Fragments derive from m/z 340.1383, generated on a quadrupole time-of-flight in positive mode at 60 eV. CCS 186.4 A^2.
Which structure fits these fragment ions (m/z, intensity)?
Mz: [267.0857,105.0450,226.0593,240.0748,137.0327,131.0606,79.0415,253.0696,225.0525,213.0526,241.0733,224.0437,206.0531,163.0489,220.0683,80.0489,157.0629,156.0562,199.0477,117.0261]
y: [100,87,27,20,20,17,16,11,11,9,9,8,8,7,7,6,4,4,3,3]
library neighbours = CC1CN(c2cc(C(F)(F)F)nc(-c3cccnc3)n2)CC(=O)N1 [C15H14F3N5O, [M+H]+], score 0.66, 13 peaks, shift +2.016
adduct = [M+H]+
formula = C15H16F3N5O
smiles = CC(Nc1cc(C(F)(F)F)nc(-c2ccncc2)n1)C(=O)N(C)C
